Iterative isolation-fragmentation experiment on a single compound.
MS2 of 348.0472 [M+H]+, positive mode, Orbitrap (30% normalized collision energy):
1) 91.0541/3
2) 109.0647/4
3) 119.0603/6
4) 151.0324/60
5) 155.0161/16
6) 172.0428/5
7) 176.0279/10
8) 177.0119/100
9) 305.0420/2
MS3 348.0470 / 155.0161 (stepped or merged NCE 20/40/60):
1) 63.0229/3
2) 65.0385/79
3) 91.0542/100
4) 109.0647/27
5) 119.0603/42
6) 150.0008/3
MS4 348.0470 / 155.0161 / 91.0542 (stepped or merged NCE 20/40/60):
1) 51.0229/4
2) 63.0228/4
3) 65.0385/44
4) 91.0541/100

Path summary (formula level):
C15H14N3O3S2+, minus C8H7N3OS gives C7H7O2S+, minus O2S gives C7H7+
Molecular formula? C15H13N3O3S2. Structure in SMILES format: c12ccccc1nc(NC(=O)NS(=O)(=O)c1ccc(C)cc1)s2.
